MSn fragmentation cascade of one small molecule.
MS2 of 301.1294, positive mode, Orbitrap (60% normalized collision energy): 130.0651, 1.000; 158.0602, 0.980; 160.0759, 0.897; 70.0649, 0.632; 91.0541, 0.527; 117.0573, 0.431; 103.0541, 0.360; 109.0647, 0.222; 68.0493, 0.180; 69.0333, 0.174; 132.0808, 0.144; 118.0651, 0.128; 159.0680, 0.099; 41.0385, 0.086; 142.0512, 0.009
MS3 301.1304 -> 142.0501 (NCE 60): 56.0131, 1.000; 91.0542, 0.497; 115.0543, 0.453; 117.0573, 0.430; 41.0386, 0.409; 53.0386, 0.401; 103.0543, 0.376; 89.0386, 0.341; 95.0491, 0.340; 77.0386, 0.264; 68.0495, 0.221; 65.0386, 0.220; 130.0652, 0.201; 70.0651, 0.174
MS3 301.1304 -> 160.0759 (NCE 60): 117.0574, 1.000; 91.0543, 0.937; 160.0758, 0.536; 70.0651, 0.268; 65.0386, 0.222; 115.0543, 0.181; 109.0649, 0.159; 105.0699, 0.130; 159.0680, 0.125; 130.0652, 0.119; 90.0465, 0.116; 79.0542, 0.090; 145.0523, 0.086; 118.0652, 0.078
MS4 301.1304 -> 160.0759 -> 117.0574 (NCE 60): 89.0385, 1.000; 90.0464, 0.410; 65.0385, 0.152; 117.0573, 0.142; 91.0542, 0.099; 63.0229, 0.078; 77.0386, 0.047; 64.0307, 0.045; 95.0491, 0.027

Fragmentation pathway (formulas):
C15H17N4O3+ -(C9H9N3)-> C6H8NO3+
adduct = [M+H]+
formula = C15H16N4O3
smiles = Cc1cccc(-n2cc(C(=O)N3CCC(C(=O)O)C3)nn2)c1
